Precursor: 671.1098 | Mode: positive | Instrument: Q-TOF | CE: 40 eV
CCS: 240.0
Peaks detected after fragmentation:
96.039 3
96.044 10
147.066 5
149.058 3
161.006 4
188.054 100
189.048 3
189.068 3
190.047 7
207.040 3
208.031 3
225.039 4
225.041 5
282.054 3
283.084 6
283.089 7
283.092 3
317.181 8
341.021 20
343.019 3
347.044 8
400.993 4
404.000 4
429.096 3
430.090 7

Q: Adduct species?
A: [2M+Na]+
Q: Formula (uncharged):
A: C14H16N2O3S2
Q: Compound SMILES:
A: CNC(=O)CS(=O)(=O)Cc1sc(-c2ccccc2)nc1C
